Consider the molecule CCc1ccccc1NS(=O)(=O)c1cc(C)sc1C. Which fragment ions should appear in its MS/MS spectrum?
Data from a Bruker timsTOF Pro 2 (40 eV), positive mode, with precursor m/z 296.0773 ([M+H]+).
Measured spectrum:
| m/z | rel. int. | ion |
|---|---|---|
| 106.065 | 999 | C7H8N+ |
| 121.089 | 792 | C8H11N+ |
| 138.065 | 54 |  |
| 95.085 | 48 |  |
| 104.061 | 33 | C8H8+ |
| 119.073 | 27 | C8H9N+ |
| 136.074 | 24 |  |
